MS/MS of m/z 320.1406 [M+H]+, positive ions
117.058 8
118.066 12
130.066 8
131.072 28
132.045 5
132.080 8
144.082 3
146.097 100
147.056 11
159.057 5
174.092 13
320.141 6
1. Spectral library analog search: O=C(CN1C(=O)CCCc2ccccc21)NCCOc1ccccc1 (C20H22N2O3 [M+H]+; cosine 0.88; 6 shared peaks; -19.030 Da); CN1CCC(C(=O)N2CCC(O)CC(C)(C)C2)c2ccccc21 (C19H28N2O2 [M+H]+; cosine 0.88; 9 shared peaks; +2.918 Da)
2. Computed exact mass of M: 319.1321
3. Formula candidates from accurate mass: C16H18FN3O3 (+0.3 ppm), C19H17N3O2 (+3.9 ppm), C16H21N3O2S (-6.7 ppm), C14H15F2N7 (-7.4 ppm), C8H19F2N5O6 (+9.3 ppm); 43 CHNOPSFCl formulas within 10 ppm
4. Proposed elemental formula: C19H17N3O2
5. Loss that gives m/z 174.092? C8H6N2O
6. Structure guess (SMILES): CC1Cc2ccccc2N1C(=O)Cn1c(=O)cnc2ccccc21
7. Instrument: Bruker timsTOF Pro 2
8. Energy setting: 40 eV
